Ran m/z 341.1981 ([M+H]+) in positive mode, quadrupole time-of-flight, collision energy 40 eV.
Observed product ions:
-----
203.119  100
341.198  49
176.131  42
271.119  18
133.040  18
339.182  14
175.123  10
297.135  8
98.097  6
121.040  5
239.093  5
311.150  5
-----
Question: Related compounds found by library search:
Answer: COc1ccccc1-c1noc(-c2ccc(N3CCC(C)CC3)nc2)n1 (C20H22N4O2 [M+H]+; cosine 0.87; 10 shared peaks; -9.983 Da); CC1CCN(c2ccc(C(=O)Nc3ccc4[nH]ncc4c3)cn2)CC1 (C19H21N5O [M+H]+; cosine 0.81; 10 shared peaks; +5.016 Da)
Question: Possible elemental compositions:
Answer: C19H24N4O2 (+2.6 ppm), C13H26F2N4O4 (-4.1 ppm), C11H28N6O4S (+4.6 ppm), C16H34ClO3P (-7.6 ppm), C17H23F3N4 (+9.8 ppm); 37 CHNOPSFCl formulas within 10 ppm
Question: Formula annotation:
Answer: C19H24N4O2
Question: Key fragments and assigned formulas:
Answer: 271.119 C14H15N4O2+, 203.119 C12H15N2O+, 176.131 C11H16N2+, 175.123 C11H15N2+, 133.040 C7H5N2O+
Question: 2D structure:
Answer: COc1ncc(C)cc1NC(=O)c1ccc(N2CCC(C)CC2)nc1
